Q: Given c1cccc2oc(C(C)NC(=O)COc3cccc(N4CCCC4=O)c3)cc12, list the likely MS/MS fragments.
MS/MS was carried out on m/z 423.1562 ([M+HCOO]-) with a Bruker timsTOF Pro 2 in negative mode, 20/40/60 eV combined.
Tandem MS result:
176.0721:100 377.1518:85 319.1467:16 117.0347:6 160.0776:3 108.0460:2
CCS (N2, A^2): 199.3
